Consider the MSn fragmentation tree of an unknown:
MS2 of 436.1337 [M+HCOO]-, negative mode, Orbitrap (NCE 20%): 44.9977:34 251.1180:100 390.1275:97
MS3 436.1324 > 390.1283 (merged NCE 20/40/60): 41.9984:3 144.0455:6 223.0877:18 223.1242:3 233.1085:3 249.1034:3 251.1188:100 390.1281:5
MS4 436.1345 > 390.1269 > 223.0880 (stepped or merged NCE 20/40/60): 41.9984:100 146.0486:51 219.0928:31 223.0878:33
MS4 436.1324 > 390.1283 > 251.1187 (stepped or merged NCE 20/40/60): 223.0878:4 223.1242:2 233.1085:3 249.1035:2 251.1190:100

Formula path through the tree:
C23H22N3O4S- -(CH2O2)-> C22H20N3O2S- -(C8H9NOS)-> C14H11N2O-
C23H22N3O4S- -(CH2O2)-> C22H20N3O2S- -(C6H5NOS)-> C16H15N2O-
Formula	C22H21N3O2S
Smiles	O=C(NCc1cccs1)Nc1ccc2c(c1)N(C(=O)c1ccccc1)CCC2
